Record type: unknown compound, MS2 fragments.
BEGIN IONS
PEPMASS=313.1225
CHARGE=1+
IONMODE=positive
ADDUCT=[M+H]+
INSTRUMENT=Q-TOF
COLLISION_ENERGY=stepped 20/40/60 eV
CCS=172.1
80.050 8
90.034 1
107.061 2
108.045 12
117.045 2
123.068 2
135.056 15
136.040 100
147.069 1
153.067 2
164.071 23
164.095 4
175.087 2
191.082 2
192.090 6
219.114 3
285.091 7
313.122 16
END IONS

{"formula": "C14H20N2O4S", "smiles": "CCOc1nc(C)ccc1C(=O)NC1(C)CCS(=O)(=O)C1"}
